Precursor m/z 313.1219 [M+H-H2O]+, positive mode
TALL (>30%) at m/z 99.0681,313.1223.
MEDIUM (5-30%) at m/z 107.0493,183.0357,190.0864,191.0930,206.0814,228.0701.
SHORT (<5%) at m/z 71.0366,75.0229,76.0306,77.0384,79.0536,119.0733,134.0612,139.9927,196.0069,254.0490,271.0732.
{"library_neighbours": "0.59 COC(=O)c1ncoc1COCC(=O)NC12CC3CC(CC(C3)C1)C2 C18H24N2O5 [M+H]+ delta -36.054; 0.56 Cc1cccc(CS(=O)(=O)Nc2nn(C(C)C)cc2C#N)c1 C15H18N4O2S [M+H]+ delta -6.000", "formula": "C14H22N2O5S", "fragments": "254.0490 C11H12NO4S+, 228.0701 C10H14NO3S+, 206.0814 C11H12NO3+, 191.0930 C11H13NO2+, 190.0864 C11H12NO2+, 183.0357 C8H9NO2S+, 107.0493 C7H7O+, 99.0681 C5H9NO+", "rdbe": "5", "smiles": "CC(C)NS(=O)(=O)c1ccc(OCC(=O)NCCCO)cc1", "instrument": "Bruker timsTOF Pro 2", "collision_energy": "20/40/60 eV combined", "ccs": "183.4"}
